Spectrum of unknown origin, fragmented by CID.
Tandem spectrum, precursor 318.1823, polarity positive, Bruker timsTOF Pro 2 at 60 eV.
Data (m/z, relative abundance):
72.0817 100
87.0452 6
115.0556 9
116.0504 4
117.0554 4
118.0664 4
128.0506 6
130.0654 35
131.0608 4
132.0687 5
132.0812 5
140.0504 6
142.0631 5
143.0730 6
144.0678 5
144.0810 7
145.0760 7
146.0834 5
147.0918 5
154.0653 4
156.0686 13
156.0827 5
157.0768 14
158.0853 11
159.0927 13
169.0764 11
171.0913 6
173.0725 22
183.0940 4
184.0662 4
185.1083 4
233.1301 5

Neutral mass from [M+H]+: 318.1823 - 1.0073 = 317.1750 Da.
The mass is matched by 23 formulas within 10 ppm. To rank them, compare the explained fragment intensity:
C17H23N3O3 +3.4 ppm, 100%
C15H20FN7 -4.4 ppm, 93%
C8H25FN7O3P +3.1 ppm, 83%
Under C17H23N3O3, m/z 87.0452 reads as C4H7O2+; under C15H20FN7 it has no valid formula.
Result: C17H23N3O3 explains the most MS/MS signal at +3.4 ppm, RDBE 8.
The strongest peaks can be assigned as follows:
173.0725 C10H9N2O+, loss of C7H15NO2
169.0764 C11H9N2+, loss of C6H15NO3
159.0927 C10H11N2+, loss of C7H13NO3
157.0768 C10H9N2+, loss of C7H15NO3
156.0686 C10H8N2+, loss of C7H16NO3
130.0654 C9H8N+, loss of C8H16N2O3
72.0817 C4H10N+, loss of C13H14N2O3
Which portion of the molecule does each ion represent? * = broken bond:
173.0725 *Cn1ccc2ccc(NC(*)=O)cc21
159.0927 *CCn1ccc2ccc(N*)cc21
157.0768 *CCn1ccc2ccc(N*)cc21
156.0686 *CCn1ccc2ccc(N*)cc21
With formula C17H23N3O3, the structure that explains the spectrum is CN(C)CCn1ccc2ccc(NC(=O)C3COCCO3)cc21.
